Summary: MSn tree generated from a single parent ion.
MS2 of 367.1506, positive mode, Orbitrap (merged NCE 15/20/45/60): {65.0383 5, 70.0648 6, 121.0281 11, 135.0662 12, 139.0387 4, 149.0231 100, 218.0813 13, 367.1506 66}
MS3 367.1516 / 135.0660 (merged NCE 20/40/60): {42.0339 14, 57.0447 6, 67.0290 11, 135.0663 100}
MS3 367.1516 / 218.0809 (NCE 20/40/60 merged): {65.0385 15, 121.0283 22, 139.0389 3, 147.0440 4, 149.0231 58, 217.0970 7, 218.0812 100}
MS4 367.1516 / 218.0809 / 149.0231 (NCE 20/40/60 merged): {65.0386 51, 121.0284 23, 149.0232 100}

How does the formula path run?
C18H19N6O3+, minus C12H12N2O3 gives C6H7N4+
C18H19N6O3+, minus C6H7N5 gives C12H12NO3+, minus C4H7N gives C8H5O3+
Fragmented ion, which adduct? [M+H]+
Neutral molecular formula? C18H18N6O3
Inferred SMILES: Cc1nnc2ccc(N3CCN(C(=O)c4ccc5c(c4)OCO5)CC3)nn12
